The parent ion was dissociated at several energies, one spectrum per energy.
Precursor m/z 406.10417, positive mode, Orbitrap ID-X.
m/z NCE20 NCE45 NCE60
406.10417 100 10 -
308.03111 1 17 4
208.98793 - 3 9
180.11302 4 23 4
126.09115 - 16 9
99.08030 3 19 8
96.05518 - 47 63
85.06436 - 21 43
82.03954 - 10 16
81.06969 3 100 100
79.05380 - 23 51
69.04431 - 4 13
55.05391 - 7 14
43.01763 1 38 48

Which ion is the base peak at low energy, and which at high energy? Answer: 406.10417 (C16H19F3N3O4S+) and 81.06969 (C6H9+), respectively.
ADDUCT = [M+H]+
FRAGMENTS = 308.03111 C10H9F3N3O3S+, 180.11302 C9H14N3O+, 99.08030 C6H11O+, 96.05518 C4H6N3+, 85.06436 C5H9O+, 82.03954 C3H4N3+, 81.06969 C6H9+, 79.05380 C6H7+
FORMULA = C16H18F3N3O4S
SMILES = O=S(=O)(Nc1cnn(CC2CCCCO2)c1)c1ccc(OC(F)(F)F)cc1
